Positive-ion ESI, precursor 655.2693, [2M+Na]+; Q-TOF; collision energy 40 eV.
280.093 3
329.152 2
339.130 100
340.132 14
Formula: C15H19F3N2O2
